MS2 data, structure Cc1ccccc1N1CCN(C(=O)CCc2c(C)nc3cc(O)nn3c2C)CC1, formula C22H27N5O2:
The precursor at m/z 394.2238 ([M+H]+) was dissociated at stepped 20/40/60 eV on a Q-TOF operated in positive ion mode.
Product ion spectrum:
strong (>30%): 176.082 394.225
medium (5-30%): 121.076 134.097 148.087 177.139 178.085 218.093 220.109
weak (<5%): 119.073 175.123 376.214
CCS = 204.1
